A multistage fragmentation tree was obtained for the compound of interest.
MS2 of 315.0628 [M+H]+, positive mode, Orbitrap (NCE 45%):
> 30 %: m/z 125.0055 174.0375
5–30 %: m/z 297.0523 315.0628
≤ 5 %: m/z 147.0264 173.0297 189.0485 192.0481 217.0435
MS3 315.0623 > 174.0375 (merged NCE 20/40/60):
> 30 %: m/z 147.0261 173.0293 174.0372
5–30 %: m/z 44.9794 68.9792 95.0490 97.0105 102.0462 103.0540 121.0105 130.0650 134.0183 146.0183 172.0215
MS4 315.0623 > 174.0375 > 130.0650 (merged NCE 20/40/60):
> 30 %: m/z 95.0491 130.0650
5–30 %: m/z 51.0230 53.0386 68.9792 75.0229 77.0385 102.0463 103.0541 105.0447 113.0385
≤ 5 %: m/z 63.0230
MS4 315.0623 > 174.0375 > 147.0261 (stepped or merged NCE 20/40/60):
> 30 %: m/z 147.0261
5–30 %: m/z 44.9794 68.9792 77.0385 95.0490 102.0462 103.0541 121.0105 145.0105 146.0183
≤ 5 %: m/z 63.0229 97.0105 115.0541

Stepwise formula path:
C16H15N2OS2+ -(C6H7NOS)-> C10H8NS+ -(CS)-> C9H8N+
C16H15N2OS2+ -(C6H7NOS)-> C10H8NS+ -(CHN)-> C9H7S+
Chemical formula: C16H14N2OS2
SMILES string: Cc1ccc(C(=O)NCc2cncc(-c3cccs3)c2)s1
